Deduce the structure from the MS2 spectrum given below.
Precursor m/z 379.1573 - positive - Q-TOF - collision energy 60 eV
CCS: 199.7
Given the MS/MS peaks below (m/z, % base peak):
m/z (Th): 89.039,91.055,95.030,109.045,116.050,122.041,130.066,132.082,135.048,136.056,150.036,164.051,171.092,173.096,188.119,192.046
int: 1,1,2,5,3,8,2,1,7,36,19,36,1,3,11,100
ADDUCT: [M+H]+
NEUTRAL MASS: 378.1492
PRECURSOR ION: C21H20FN4O2+
FRAGMENTS: 192.046 C10H7FNO2+, 164.051 C9H7FNO+, 136.056 C8H7FN+
DIAGNOSTIC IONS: 109.045 = fluorobenzyl
FORMULA: C21H19FN4O2
RDBE: 14
GROUPS: amide, lactam, benzene ring, pyrazole, aryl fluoride
SMILES: Cc1ccccc1-c1cc(NC(=O)c2cc3c(cc2F)NC(=O)CC3)n(C)n1
